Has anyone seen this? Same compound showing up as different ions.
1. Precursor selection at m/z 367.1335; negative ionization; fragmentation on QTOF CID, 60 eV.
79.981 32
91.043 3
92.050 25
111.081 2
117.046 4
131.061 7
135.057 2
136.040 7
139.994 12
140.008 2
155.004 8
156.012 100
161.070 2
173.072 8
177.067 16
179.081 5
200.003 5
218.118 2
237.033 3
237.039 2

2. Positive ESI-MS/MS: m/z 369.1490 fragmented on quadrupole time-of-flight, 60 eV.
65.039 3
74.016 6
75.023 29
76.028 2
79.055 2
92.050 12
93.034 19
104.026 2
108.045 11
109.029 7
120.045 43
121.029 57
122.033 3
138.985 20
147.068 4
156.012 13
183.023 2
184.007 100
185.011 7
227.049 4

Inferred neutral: 368.1408 from 367.1335 as [M-H]-, 368.1417 from 369.1490 as [M+H]+
Formula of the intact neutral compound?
C17H24N2O5S
Annotated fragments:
from the [M-H]- precursor, 156.012 C6H6NO2S-; 139.994 C6H4O2S-; 136.040 C7H6NO2-; 92.050 C6H6N-; 79.981 H2NO2S-
Top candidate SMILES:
NS(=O)(=O)c1ccc(C(=O)N2CCOCC2C2CCCCC2O)cc1
Chemical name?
4-[3-(2-hydroxycyclohexyl)morpholine-4-carbonyl]benzene-1-sulfonamide
